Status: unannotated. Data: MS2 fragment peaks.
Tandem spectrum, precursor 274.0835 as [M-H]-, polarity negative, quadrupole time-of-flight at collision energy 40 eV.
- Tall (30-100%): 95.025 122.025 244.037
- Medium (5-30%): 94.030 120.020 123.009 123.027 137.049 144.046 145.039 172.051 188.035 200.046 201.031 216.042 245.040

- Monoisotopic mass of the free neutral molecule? 275.0906
- The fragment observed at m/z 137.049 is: C7H7NO2-
- Which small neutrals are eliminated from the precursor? C3H6O2 (C3H6O2 (methyl acetate or propionic acid)) to 200.046
- Chemical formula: C13H13N3O4
- Rings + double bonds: 9
- Structure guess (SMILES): c1c(NC(=O)c2ccc(=O)[nH]n2)ccc(OC)c1OC
- Substance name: N-(3,4-dimethoxyphenyl)-6-oxo-1,6-dihydropyridazine-3-carboxamide
